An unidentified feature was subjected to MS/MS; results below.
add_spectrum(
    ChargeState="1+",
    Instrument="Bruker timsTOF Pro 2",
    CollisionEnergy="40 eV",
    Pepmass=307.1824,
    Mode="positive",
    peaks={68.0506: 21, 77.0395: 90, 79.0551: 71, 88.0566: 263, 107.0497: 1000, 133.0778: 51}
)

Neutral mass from [M+H]+: 307.1824 - 1.0073 = 306.1751 Da.
Elemental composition C17H23FN2O2 (+2.5 ppm, RDBE 7), picked from 17 formulas within 10 ppm.
Here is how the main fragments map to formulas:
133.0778 C5H10FN2O+, loss of C12H14O
107.0497 C7H7O+, loss of C10H17FN2O
88.0566 C4H7FN+, loss of C13H17NO2
Substructure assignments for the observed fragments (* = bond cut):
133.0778 *NC(=O)C1CC(F)CN1
107.0497 *Cc1ccccc1O*
88.0566 *C1CC(F)CN1
Assigned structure O=C(NCc1ccccc1OC1CCCC1)C1CC(F)CN1; molecular formula C17H23FN2O2.
